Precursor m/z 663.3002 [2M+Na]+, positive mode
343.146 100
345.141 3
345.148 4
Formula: C17H24N2O2S
Instrument: Bruker timsTOF Pro 2
Collision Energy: 40 eV
Ccs: 260.3
